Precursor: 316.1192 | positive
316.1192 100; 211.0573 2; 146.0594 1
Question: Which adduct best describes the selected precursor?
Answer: [M+H]+
Question: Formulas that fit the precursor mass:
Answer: C10H14F5N5O (+0.2 ppm), C18H13N5O (-0.3 ppm), C15H22FNOS2 (-2.4 ppm); 22 CHNOPSFCl formulas within 5 ppm
Question: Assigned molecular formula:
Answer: C18H13N5O
Question: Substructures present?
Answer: amide, benzene ring, pyridine, pyrazole
Question: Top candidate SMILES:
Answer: O=C(Nc1cccc2ncccc12)c1ccc(-n2cccn2)nc1
Question: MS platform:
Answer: Orbitrap ID-X
Question: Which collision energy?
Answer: 20% (normalized)
